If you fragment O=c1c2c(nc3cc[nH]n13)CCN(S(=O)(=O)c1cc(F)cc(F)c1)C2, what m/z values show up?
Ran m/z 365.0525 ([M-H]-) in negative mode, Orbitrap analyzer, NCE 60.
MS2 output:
abundant: 160.0507
less abundant: 113.0202 132.0446 176.9818
low abundance: 106.0405 131.0366 132.0560 187.0616
